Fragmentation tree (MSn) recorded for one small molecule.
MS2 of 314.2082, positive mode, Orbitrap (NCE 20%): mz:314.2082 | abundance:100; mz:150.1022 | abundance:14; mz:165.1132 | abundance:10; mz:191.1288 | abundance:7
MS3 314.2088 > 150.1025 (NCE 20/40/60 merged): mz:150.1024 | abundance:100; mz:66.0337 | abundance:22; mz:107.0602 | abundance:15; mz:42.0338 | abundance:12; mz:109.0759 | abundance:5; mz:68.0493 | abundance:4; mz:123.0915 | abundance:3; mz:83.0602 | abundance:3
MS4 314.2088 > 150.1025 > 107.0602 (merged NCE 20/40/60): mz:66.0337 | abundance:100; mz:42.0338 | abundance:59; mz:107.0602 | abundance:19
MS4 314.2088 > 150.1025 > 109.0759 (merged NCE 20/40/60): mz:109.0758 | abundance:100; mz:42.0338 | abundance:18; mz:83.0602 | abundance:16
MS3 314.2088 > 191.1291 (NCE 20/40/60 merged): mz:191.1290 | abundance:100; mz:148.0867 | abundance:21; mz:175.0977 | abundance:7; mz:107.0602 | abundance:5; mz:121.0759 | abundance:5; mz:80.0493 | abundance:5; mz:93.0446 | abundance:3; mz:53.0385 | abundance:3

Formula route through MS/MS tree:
C16H24N7+ -(C8H12N4)-> C8H12N3+ -(C2H5N)-> C6H7N2+
C16H24N7+ -(C8H12N4)-> C8H12N3+ -(C2H3N)-> C6H9N2+
C16H24N7+ -(C6H9N3)-> C10H15N4+
{"adduct": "[M+H]+", "formula": "C16H23N7", "smiles": "Cc1cc(N2CCN(c3ccc(N(C)C)nn3)CC2)nc(C)n1"}
